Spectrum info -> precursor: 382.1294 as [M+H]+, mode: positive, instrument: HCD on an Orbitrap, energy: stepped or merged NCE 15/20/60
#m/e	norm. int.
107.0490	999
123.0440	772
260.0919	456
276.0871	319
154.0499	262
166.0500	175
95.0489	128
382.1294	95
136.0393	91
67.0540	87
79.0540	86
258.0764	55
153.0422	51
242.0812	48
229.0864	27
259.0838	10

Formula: C21H19NO6
Class: Benzenoids > Benzene and substituted derivatives > Phenylmethylamines
Smiles: C(=O)(O)c1cc(N(Cc2ccccc2O)Cc2cc(O)ccc2O)ccc1O
Name: Lavendustin A
